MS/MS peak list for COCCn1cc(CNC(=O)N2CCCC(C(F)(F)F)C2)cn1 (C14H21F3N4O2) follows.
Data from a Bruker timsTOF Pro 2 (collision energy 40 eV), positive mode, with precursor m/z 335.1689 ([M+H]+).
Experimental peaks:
81.046 200
95.061 295
117.051 120 C6H7F2+
127.087 645 C6H11N2O+
139.087 999
150.067 266 C7H8N3O+
180.064 542 C7H9F3NO+
182.093 323 C8H12N3O2+
